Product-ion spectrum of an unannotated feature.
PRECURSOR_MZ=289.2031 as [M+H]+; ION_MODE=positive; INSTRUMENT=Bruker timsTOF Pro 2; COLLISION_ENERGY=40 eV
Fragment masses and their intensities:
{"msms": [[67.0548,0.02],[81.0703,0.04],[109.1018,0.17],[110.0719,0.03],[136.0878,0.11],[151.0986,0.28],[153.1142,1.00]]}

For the [M+H]+ case the neutral comes to 289.2031 - 1.0073 = 288.1958 Da.
Searched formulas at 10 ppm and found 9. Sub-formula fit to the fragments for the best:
C13H25FN4O2 -1.1 ppm, 100%
C16H24N4O +2.8 ppm, 100%
C14H29N2O2P -2.9 ppm, 100%
C9H21FN10 +8.2 ppm, 100%
Spectrum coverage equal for C16H24N4O and C9H21FN10. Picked C16H24N4O, +2.8 ppm, RDBE 7.
Fragment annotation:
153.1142 C7H13N4+, loss of C9H12O
151.0986 C7H11N4+, loss of C9H14O
136.0878 C7H10N3+, loss of C9H15NO
110.0719 C5H8N3+, loss of C11H17NO
109.1018 C8H13+, loss of C8H12N4O
81.0703 C6H9+, loss of C10H16N4O
Q: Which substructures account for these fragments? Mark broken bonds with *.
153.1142 *N1CCC(c2nnc[nH]2)CC1
151.0986 *N1CCC(c2nnc[nH]2)CC1
136.0878 *CCC(CC*)c1nnc[nH]1
109.1018 *C1CCC2CC2CC1
Identity: 1-[(1R,7S)-bicyclo[5.1.0]octane-4-carbonyl]-4-(4H-1,2,4-triazol-3-yl)piperidine, C16H24N4O, structure O=C(C1CCC2CC2CC1)N1CCC(c2nnc[nH]2)CC1.
